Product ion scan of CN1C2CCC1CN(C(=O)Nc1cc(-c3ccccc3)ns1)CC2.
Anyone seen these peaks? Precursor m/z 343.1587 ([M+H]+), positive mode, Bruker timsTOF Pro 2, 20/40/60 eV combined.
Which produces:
mz,intensity,formula
343.1599,999,C18H23N4OS+
203.0284,247,C10H7N2OS+
167.1189,720,C9H15N2O+
152.0955,29,C8H12N2O+
141.1397,150,C8H17N2+
139.1235,26,C8H15N2+
125.0719,46,
113.0719,45,
111.0560,90,
99.0558,49,C4H7N2O+
98.0971,28,C6H12N+
81.0705,31,C6H9+
